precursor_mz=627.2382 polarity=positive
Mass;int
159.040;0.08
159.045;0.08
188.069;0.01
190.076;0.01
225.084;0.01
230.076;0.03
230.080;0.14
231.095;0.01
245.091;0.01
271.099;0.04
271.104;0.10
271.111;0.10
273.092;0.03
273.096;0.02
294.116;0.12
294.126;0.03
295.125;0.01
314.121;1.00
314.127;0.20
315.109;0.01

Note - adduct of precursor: [2M+H]+
Determine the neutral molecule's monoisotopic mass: 313.1150
Identify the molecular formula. C13H14F3N5O
Identified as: N-methyl-2-(5-methyl-1H-1,2,3,4-tetrazol-1-yl)-N-{[3-(trifluoromethyl)phenyl]methyl}acetamide
Can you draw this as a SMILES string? Cc1nnnn1CC(=O)N(C)Cc1cccc(C(F)(F)F)c1
Instrument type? Bruker timsTOF Pro 2
Which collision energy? 40 eV
